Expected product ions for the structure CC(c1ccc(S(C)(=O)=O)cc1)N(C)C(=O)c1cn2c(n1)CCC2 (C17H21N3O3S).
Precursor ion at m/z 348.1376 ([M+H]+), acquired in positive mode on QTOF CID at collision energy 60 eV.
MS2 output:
153.067 2
148.088 2
135.056 100
121.066 4
107.061 8
107.025 7
103.055 5
91.055 3
80.050 3
77.039 3
